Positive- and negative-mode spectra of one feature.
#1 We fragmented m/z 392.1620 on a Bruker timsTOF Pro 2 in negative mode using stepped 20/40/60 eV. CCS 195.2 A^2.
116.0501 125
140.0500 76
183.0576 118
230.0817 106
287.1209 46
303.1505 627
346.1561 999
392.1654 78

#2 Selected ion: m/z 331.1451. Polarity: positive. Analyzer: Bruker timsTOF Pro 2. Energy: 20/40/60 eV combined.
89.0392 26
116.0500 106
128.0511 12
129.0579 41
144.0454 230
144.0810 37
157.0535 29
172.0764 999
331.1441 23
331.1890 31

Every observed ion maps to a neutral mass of 347.1638 from 392.1620 as [M+HCOO]-; 347.1644 from 331.1451 as [M+H-NH3]+.
Top-ranked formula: C21H21N3O2. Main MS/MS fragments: from the [M+H-NH3]+ precursor, 172.0764 C11H10NO+; 144.0810 C10H10N+; 144.0454 C9H6NO+; 129.0579 C9H7N+; 116.0500 C8H6N+. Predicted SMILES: C(C)n1cc(C(=O)N2Cc3ccccc3CC2C(N)=O)c2ccccc21. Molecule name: 2-(1-ethyl-1H-indole-3-carbonyl)-1,2,3,4-tetrahydroisoquinoline-3-carboxamide.
